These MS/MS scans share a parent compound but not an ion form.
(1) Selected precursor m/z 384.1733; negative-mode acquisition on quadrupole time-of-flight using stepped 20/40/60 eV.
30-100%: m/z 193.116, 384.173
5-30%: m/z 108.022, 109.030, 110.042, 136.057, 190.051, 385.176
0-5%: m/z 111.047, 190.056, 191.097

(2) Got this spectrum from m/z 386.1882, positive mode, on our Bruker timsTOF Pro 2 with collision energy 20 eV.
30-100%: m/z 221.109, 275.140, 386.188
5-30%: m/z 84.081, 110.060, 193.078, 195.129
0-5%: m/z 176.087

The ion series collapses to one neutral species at 385.1806 from 384.1733 as [M-H]-, 385.1809 from 386.1882 as [M+H]+.
Question: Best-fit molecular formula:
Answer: C21H24FN3O3
Question: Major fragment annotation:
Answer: from the [M-H]- precursor, 193.116 C11H14FN2-, 190.051 C10H8NO3-, 136.057 C8H7FN-, 110.042 C6H5FN-, 109.030 C6H5O2-
Question: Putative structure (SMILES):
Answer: O=C(NCC1COc2ccccc2O1)N1CCC(Nc2ccc(F)cc2)CC1
